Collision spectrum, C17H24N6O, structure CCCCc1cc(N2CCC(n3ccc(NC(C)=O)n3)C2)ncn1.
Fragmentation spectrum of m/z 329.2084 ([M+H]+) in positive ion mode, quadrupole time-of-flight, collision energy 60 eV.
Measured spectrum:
strong (>30%): 160.087 161.095 204.150
medium (5-30%): 94.053 117.058 145.077 146.073 164.119 174.103 177.139
Ion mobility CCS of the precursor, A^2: 176.0
